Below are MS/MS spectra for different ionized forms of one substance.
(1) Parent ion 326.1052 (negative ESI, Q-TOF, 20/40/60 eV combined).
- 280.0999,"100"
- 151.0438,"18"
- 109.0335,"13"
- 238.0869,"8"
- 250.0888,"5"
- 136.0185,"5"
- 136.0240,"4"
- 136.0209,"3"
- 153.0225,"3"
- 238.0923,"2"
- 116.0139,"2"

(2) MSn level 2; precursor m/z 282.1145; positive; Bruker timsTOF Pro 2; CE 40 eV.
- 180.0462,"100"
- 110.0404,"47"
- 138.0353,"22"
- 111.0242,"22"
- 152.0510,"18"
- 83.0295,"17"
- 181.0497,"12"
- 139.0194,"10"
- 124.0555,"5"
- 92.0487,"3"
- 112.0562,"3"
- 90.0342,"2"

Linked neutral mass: 281.1070 from 326.1052 as [M+HCOO]-; 281.1072 from 282.1145 as [M+H]+
formula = C14H16FNO4
fragments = from the [M+H]+ precursor, 180.0462 C9H7FNO2+; 152.0510 C8H7FNO+; 138.0353 C7H5FNO+; 111.0242 C6H4FO+; 110.0404 C6H5FN+
smiles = CC(=O)Nc1ccc(F)c(C(=O)OCC2(C)COC2)c1
